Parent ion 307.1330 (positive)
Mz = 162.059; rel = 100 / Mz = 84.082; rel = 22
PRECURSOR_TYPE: [M+H]+. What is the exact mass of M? 306.1249. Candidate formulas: C11H20FN4O3P (+0.1 ppm), C12H22N2O5S (+2.6 ppm), C14H24Cl2N2O (-2.8 ppm), C14H20F2O5 (-7.0 ppm); 43 CHNOPSFCl formulas within 10 ppm. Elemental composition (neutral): C12H22N2O5S. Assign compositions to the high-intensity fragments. 162.059 C6H12NO2S+, 84.082 C5H10N+. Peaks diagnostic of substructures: 84.082 = tetrahydropyridinium (piperidine type). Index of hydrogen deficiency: 3. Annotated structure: O=S(C)(=O)N1CCCCC1C(=O)NCC(C)(C)C(=O)O. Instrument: Bruker timsTOF Pro 2. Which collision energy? 40 eV. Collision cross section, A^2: 164.3.
